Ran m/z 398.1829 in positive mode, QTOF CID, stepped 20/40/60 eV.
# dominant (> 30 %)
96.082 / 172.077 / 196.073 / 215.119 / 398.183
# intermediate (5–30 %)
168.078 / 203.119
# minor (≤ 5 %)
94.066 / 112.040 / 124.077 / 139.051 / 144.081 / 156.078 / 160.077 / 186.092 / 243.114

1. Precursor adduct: [M+H]+
2. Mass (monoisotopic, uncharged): 397.1750
3. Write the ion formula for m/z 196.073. C8H10N3O3+
4. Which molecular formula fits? C20H23N5O4
5. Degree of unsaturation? 12
6. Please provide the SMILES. c1c(OC)nc(NC(=O)CN2CCC(c3nc4ccccc4o3)CC2)nc1OC
